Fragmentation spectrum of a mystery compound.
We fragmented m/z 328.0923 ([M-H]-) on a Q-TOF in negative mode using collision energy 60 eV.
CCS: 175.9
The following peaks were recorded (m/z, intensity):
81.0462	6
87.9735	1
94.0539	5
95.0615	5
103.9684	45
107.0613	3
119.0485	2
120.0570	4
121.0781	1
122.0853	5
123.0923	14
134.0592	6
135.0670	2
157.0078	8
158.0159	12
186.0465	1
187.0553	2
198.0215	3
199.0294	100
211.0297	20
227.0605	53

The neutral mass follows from [M-H]- as 328.0923 + 1.0073 = 329.0996 Da.
Even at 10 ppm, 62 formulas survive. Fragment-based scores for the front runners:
C10H24N3O3PS2 -0.3 ppm, 95%
C10H16N7O4P -1.7 ppm, 98%
C11H16ClN7O3 -2.2 ppm, 94%
C12H19N5O2S2 +4.7 ppm, 100%
C11H21ClFN3O3S +5.9 ppm, 95%
Evidence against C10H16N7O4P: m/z 187.0553 is matched only by C7H11N2O2S- from C12H19N5O2S2.
Best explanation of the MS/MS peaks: C12H19N5O2S2 (+4.7 ppm, RDBE 6).
Product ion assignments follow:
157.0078 C5H5N2O2S-, loss of C7H13N3S
123.0923 C7H11N2-, loss of C5H7N3O2S2
122.0853 C7H10N2-, loss of C5H8N3O2S2
95.0615 C5H7N2-, loss of C7H11N3O2S2
94.0539 C5H6N2-, loss of C7H12N3O2S2
Fragments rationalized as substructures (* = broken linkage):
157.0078 *n1nc(C)c(S(*)(=O)=O)c1C
123.0923 *c1c(C)nn(CC)c1C
122.0853 *c1c(C)nn(CC)c1C
95.0615 *c1c(C)nn(*)c1C
The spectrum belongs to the C12H19N5O2S2 compound CCn1nc(C)c(S(=O)(=O)Nc2nnc(C(C)C)s2)c1C.
